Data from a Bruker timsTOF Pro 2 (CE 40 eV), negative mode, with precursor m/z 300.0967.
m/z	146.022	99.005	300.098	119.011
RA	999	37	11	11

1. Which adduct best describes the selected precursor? [M-H]-
2. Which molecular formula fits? C13H14F3N3O2
3. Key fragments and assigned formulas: 146.022 C6H3F3N-
4. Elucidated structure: CC1NC(=O)CCC1NC(=O)c1cncc(C(F)(F)F)c1
